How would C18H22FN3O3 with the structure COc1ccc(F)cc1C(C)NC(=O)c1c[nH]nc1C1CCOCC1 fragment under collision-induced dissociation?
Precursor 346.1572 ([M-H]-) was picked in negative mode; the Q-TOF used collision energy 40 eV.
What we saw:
<pre>
151.088,79 [C8H11N2O-]
134.036,26 [C6H4N3O-]
121.077,100 [C7H9N2-]
</pre>
CCS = 210.4
